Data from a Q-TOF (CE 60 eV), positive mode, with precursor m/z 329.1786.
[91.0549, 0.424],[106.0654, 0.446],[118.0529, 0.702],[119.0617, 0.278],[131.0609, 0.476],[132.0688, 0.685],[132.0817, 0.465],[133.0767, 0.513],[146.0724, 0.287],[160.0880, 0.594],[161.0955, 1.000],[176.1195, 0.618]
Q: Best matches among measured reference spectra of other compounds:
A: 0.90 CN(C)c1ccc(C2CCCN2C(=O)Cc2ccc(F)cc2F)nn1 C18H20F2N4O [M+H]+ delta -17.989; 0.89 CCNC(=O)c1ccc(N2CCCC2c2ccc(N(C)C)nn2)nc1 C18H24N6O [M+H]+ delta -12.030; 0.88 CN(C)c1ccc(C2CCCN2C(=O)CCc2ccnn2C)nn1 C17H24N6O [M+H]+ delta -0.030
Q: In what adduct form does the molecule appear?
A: [M+H]+
Q: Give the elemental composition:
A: C18H21FN4O
Q: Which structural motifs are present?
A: amide, benzene ring, pyrrolidine, aryl fluoride
Q: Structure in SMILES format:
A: CN(C)c1ccc(C2CCCN2C(=O)Cc2ccccc2F)nn1
